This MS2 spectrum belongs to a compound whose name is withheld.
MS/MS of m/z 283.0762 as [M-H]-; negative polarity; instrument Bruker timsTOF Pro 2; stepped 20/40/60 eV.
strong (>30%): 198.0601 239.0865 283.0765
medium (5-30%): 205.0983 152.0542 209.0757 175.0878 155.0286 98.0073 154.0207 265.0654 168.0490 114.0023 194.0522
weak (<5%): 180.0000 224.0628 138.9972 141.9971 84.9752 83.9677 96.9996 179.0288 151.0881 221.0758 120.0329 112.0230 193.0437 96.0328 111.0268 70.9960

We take [M-H]-, so the intact neutral weighs 283.0762 + 1.0073 = 284.0835 Da.
Q: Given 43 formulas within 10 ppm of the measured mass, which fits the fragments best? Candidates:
C11H14FN4O2P -1.3 ppm, 70%
C12H16N2O4S +1.4 ppm, 100%
C9H17FN2O5S -2.6 ppm, 79%
C7H17ClN6O2S +4.4 ppm, 92%
The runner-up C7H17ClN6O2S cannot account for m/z 221.0758, which C12H16N2O4S explains as C11H13N2OS-.
Highest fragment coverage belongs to C12H16N2O4S, which deviates by +1.4 ppm and has RDBE 6.
Product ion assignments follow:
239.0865 C11H15N2O2S-, loss of carbon dioxide (CO2)
209.0757 C10H13N2OS-, loss of C2H2O3
155.0286 C6H7N2OS-, loss of C6H8O3
154.0207 C6H6N2OS-, loss of C6H9O3
98.0073 C4H4NS-, loss of C8H11NO4
Cleaved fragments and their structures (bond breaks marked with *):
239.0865 *CN(C(=O)c1csc(C)n1)C1CCOCC1
155.0286 *CN(*)C(=O)c1csc(C)n1
154.0207 *CN(*)C(=O)c1csc(C)n1
98.0073 *c1csc(C)n1
What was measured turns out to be C(=O)(O)CN(C(=O)c1csc(C)n1)C1CCOCC1, i.e. C12H16N2O4S.
